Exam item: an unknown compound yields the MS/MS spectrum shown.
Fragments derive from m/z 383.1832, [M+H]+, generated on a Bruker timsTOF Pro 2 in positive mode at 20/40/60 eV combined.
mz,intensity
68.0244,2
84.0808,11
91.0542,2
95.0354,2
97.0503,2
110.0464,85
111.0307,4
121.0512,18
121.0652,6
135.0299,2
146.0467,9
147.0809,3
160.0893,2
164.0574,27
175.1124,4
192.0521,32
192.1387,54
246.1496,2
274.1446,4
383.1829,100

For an [M+H]+ ion, the uncharged species has mass 383.1832 - 1.0073 = 382.1759 Da.
Considering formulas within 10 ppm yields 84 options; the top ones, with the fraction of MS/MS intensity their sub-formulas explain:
C16H23FN6O4 -1.5 ppm, 100%
C19H22N6O3 +1.5 ppm, 100%
C17H27N4O4P -2.8 ppm, 100%
C18H27ClN4O3 -3.3 ppm, 100%
Fragment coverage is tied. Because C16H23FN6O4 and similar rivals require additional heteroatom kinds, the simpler C19H22N6O3 is chosen (+1.5 ppm; RDBE 12).
Given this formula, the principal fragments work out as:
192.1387 C12H18NO+, loss of C7H5N5O2
192.0521 C7H6N5O2+, loss of C12H17NO
175.1124 C12H15O+, loss of C7H8N6O2
164.0574 C6H6N5O+, loss of C13H17NO2
147.0809 C10H11O+, loss of C9H12N6O2
146.0467 C6H4N5+, loss of C13H19NO3
121.0652 C8H9O+, loss of C11H14N6O2
110.0464 C3H4N5+, loss of C16H19NO3
84.0808 C5H10N+, loss of C14H13N5O3; tetrahydropyridinium (piperidine type)
Cleaved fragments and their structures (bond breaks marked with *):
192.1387 *N1CCC(c2cccc(OC)c2)CC1
192.0521 *C(=O)CCc1nc(-c2nnc[nH]2)no1
175.1124 *CCC(CC*)c1cccc(OC)c1
164.0574 *CCc1nc(-c2nnc[nH]2)no1
Annotation: c1(C2CCN(C(=O)CCc3nc(-c4nnc[nH]4)no3)CC2)cccc(OC)c1, C19H22N6O3
Isomers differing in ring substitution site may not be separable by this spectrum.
